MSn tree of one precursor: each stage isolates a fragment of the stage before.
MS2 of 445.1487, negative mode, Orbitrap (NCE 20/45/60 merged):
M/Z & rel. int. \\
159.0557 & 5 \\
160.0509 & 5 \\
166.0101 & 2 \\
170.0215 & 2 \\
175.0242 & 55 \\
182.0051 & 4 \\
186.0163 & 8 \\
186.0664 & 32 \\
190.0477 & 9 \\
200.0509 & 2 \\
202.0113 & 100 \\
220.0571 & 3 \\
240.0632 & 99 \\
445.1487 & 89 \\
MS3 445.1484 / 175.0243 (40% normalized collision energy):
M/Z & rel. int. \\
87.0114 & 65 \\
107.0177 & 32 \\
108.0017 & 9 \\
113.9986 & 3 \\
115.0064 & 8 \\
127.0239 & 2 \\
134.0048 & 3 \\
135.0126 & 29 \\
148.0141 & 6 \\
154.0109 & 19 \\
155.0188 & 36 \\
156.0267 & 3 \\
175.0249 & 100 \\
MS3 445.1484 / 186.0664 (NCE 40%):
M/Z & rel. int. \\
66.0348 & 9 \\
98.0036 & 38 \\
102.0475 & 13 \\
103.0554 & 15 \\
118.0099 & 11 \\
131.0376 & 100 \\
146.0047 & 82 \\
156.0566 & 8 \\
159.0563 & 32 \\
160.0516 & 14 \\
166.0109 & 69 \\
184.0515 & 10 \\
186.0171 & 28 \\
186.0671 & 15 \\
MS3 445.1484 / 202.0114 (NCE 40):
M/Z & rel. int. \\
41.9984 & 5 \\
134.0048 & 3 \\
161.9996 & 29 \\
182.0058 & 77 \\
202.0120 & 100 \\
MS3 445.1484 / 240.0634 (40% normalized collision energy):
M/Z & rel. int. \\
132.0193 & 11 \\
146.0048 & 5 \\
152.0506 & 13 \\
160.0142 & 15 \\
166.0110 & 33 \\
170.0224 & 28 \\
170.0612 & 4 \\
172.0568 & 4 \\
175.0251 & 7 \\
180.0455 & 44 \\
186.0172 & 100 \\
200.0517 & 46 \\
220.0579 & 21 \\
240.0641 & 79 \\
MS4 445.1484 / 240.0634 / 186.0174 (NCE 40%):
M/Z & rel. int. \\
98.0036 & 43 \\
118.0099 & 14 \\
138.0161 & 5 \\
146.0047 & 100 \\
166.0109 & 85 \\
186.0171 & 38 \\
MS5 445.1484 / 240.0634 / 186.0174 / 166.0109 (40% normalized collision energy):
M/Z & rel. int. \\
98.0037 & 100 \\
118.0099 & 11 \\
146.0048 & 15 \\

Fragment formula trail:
C22H20F3N4O3-, minus C12H12F3NO2 gives C10H8N3O-
ADDUCT	[M-H]-
FORMULA	C22H21F3N4O3
SMILES	COc1ccc(C(F)(F)F)cc1NC(=O)C1CCCN(c2ccc(-c3ccco3)nn2)C1
